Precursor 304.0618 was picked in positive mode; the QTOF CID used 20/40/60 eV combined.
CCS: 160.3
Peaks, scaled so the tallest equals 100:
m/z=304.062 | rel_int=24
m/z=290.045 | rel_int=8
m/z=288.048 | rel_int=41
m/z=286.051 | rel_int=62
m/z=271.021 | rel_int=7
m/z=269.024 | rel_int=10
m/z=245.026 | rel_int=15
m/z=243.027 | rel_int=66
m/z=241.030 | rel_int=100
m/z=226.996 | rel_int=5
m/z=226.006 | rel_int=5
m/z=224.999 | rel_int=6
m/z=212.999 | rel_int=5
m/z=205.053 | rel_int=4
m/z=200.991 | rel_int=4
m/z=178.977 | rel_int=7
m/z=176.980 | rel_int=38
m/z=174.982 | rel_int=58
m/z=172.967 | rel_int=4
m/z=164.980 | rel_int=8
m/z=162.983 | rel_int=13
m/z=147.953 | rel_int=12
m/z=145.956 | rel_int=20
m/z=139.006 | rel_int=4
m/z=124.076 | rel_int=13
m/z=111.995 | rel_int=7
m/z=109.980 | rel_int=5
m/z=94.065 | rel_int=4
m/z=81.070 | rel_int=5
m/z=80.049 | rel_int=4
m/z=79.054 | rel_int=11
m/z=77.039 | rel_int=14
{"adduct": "[M+H]+", "formula": "C12H15Cl2N3O2", "name": "2-[1-(3,5-dichloropyridin-2-yl)-3-hydroxypiperidin-3-yl]acetamide", "smiles": "C1N(c2ncc(Cl)cc2Cl)CCCC1(O)CC(N)=O"}
